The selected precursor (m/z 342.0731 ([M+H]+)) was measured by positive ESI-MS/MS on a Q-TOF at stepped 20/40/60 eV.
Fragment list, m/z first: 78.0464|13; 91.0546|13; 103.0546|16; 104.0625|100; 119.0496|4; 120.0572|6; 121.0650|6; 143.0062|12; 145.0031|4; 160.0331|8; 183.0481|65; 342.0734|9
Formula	C16H17ClFNO2S
Smiles	CS(=O)(=O)CC(NCc1cc(F)ccc1Cl)c1ccccc1
